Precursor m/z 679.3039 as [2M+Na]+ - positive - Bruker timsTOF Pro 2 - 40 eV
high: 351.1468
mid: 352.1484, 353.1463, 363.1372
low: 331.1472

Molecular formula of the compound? C14H24N4O3S
